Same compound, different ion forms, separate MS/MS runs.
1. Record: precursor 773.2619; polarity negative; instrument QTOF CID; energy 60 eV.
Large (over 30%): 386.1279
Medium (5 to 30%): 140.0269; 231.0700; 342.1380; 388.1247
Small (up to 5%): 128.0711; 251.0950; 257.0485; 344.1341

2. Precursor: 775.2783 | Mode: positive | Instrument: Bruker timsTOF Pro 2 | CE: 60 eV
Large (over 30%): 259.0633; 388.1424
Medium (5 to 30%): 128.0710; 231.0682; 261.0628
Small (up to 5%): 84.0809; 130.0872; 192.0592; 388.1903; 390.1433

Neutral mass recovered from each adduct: 387.1346 from 773.2619 as [2M-H]-; 387.1355 from 775.2783 as [2M+H]+.
1. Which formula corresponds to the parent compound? C20H22ClN3O3
2. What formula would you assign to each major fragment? from the [2M+H]+ precursor, 388.1424 C20H23ClN3O3+, 259.0633 C14H12ClN2O+, 231.0682 C13H12ClN2+, 130.0872 C6H12NO2+, 128.0710 C6H10NO2+
3. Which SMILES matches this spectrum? Cc1ccc(-n2ncc(C(=O)N3CCC(C(=O)O)CC3)c2C2CC2)cc1Cl
